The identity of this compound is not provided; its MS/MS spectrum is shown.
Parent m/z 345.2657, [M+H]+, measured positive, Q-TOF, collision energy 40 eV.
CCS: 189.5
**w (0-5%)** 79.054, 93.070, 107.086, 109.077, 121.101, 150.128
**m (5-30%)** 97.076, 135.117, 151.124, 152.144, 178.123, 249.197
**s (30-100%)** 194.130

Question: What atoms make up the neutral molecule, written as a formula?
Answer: C20H32N4O
Question: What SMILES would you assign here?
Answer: Cc1cc(C)n(CC(C)CNC(=O)N2CC3CC4CC(C3)CC2C4)n1
Question: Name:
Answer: N-[3-(3,5-dimethyl-1H-pyrazol-1-yl)-2-methylpropyl]-4-azatricyclo[4.3.1.1,3,8]undecane-4-carboxamide
